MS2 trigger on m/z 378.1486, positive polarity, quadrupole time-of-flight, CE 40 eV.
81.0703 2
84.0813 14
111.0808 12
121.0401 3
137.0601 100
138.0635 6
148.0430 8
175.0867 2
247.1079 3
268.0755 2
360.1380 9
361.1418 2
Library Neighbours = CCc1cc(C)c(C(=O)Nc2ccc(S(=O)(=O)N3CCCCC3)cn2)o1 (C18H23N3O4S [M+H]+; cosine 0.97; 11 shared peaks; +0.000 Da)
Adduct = [M+H]+
Formula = C18H23N3O4S
Groups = amide, sulfonamide, pyridine, piperidine, furan
Smiles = CCc1oc(C(=O)Nc2ccc(S(=O)(=O)N3CCCCC3)cn2)cc1C
